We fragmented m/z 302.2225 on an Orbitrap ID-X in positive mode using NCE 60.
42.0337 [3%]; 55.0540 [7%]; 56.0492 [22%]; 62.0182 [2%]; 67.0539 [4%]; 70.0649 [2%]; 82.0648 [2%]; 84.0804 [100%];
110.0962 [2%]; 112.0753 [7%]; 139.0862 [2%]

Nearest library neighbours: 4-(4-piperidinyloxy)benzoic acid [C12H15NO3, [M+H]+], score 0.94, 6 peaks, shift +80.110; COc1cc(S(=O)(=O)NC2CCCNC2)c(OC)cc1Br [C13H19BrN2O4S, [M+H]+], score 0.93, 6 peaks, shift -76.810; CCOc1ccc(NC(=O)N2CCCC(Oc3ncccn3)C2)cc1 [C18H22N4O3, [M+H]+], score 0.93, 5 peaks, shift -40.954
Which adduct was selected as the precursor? [M+H]+
Suggest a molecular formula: C18H27N3O
Peak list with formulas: 112.0753 C6H10NO+; 84.0804 C5H10N+; 67.0539 C5H7+; 56.0492 C3H6N+; 55.0540 C4H7+; 42.0337 C2H4N+
To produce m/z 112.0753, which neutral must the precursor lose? C12H18N2
Are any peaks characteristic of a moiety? 84.0804 = tetrahydropyridinium (piperidine type)
Propose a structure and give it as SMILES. Cc1ccc(C)c(NC(=O)N2CCCC(N3CCCC3)C2)c1
